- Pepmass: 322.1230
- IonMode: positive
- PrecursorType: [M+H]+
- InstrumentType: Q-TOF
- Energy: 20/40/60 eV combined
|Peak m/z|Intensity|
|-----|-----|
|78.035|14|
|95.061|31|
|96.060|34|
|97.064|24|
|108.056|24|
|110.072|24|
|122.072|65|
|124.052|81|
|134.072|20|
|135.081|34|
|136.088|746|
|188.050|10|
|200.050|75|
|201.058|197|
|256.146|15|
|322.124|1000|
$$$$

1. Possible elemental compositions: C15H19N3O3S (+3.1 ppm), C12H17F2N3O5 (+6.5 ppm), C9H19ClF3N5O2 (-6.9 ppm); 52 CHNOPSFCl formulas within 10 ppm
2. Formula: C15H19N3O3S
3. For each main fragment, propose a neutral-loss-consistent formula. 136.088 C7H10N3+, 124.052 C5H6N3O+, 122.072 C6H8N3+
4. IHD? 8
5. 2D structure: Cc1ccc(OCc2nnc3n2CCS(=O)(=O)CC3)cc1C
